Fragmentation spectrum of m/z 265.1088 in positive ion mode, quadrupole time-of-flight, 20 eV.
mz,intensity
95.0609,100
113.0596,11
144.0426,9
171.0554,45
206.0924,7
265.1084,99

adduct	[M+H]+
formula	C15H12N4O
groups	amide, benzene ring, pyridine, pyrazole
smiles	O=C(Nc1ccncc1)c1c[nH]nc1-c1ccccc1
